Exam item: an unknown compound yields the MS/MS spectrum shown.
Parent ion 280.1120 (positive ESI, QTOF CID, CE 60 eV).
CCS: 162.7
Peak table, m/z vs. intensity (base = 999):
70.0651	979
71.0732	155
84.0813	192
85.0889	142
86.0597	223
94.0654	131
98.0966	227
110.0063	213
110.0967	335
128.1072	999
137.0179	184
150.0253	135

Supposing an [M+H]+ ion, M works out to 280.1120 - 1.0073 = 279.1047 Da.
Searched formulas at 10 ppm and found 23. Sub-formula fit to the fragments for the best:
C10H18FN3O3S -2.0 ppm, 97%
C13H17N3O2S +2.1 ppm, 100%
C11H22NO3PS -3.9 ppm, 100%
Result: C13H17N3O2S (+2.1 ppm, RDBE 7). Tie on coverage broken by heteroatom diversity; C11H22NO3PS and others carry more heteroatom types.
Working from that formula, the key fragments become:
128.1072 C7H14NO+, loss of C6H4N2OS
110.0967 C7H12N+, loss of C6H6N2O2S
98.0966 C6H12N+, loss of C7H6N2O2S
86.0597 C4H8NO+, loss of C9H10N2OS
70.0651 C4H8N+, loss of C9H10N2O2S
Cleavage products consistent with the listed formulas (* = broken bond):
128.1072 *CN1CC(C)OCC1C
These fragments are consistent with N-(3-cyanothiophen-2-yl)-2-(2,5-dimethylmorpholin-4-yl)acetamide, C13H17N3O2S (s1ccc(C#N)c1NC(=O)CN1CC(C)OCC1C).
Stereochemical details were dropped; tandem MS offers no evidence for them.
